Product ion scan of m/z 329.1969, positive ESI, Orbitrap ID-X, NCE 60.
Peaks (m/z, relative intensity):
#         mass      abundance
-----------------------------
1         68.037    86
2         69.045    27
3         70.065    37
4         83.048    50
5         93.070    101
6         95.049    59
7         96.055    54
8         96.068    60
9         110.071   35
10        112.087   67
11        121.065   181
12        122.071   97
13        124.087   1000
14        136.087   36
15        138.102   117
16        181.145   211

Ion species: [M+H]+. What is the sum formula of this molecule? C18H24N4O2. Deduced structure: c1(OC(C)C(=O)N2CCN(c3nccn3CC)CC2)ccccc1.
